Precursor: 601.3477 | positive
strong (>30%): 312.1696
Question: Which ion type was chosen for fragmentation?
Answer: [2M+Na]+
Question: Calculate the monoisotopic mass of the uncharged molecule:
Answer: 289.1790
Question: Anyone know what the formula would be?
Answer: C16H23N3O2
Question: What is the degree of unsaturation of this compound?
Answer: 7
Question: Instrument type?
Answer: Bruker timsTOF Pro 2
Question: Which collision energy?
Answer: 40 eV
Question: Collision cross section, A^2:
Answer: 262.2
